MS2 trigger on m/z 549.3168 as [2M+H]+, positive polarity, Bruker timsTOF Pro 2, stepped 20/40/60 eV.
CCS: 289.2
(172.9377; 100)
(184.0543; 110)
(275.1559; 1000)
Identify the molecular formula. C13H18N6O.
